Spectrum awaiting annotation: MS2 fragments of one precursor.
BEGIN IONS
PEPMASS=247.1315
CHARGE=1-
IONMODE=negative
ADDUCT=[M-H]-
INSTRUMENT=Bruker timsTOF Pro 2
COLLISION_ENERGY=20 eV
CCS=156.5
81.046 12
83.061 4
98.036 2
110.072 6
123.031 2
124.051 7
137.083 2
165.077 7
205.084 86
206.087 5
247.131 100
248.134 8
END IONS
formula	C11H16N6O
smiles	CC(C)n1ncnc1CNC(=O)c1ccnn1C
